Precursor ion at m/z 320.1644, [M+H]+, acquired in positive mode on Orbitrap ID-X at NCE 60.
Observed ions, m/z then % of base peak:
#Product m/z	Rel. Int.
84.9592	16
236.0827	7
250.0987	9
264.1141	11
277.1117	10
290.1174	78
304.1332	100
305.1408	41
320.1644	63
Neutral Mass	319.1572
Formula	C21H21NO2
Class	Phenanthrenes and derivatives
Name	Neosalvianen
Smiles	Cc1nc2c(o1)c1c3c(ccc1c1occ(C)c21)C(C)(C)CCC3
